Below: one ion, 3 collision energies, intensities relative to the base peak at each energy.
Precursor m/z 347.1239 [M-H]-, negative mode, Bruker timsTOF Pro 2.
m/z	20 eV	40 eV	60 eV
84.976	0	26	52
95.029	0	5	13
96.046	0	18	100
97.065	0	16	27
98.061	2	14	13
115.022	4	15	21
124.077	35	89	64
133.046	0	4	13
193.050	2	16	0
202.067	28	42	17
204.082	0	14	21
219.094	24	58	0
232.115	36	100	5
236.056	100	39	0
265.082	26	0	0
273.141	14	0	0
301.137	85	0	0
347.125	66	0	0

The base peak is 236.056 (C12H11FNOS-) when the collision energy is low and 96.046 (C5H6NO-) when it is high.
1. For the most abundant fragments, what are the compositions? 301.137 C17H18FN2O2-; 273.141 C16H18FN2O-; 265.082 C13H14FN2OS-; 236.056 C12H11FNOS-; 219.094 C12H12FN2O-; 202.067 C12H9FNO-; 133.046 C9H6F-; 115.022 C5H7OS-
2. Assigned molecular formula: C18H21FN2O2S
3. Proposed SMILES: O=C(NC1CC1c1ccc(F)cc1)C1CSCN1C(=O)C1CCC1
